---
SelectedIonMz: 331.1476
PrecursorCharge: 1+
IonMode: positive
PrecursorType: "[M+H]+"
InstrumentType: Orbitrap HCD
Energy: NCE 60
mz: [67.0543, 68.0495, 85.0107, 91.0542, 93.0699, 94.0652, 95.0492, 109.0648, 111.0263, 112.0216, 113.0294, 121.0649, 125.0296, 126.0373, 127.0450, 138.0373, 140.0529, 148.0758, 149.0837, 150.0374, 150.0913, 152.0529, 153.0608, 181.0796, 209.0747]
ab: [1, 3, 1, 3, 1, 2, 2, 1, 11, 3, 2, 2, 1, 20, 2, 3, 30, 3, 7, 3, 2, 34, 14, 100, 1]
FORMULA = C18H22N2O2S
SMILES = Cc1cccc(OCC(=O)N(C)C2CCCc3nc(C)sc32)c1
